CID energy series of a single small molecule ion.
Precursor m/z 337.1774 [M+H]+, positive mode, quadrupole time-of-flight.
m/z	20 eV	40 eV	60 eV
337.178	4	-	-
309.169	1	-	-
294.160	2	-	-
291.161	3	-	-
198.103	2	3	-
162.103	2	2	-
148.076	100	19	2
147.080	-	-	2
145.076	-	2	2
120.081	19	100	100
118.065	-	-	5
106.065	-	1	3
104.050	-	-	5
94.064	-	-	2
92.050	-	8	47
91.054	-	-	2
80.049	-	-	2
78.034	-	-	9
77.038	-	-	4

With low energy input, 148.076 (C9H10NO+) is the prominent product ion; with high energy input, 120.081 (C8H10N+) is.
formula	C18H20N6O
smiles	c1(C)ccc(NC(=O)CCCc2ccccn2)cc1-n1nnnc1C
